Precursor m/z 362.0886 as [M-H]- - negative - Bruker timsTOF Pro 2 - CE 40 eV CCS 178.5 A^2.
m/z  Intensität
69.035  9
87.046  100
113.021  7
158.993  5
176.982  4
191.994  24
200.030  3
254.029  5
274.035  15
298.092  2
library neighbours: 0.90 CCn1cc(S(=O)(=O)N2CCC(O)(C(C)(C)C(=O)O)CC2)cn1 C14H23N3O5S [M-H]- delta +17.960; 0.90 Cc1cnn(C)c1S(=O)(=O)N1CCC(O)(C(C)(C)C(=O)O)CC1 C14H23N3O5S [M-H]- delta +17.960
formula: C15H19F2NO5S
precursor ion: C15H18F2NO5S-
smiles: CC(C)(C(=O)O)C1(O)CCN(S(=O)(=O)c2cccc(F)c2F)CC1
